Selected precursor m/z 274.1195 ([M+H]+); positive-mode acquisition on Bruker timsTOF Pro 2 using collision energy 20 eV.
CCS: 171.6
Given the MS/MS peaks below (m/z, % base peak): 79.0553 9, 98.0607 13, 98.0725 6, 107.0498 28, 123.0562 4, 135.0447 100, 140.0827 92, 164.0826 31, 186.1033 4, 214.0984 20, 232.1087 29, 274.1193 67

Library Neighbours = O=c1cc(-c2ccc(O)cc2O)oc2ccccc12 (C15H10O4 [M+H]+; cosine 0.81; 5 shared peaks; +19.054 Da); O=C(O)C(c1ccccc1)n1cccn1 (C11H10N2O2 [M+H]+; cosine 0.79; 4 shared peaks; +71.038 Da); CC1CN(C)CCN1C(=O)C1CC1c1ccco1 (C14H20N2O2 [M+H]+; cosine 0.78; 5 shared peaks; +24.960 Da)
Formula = C14H15N3O3
Fragments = 232.1087 C12H14N3O2+; 164.0826 C8H10N3O+; 140.0827 C6H10N3O+
Smiles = CN1CC(c2noc(C3CC3c3ccco3)n2)CC1=O
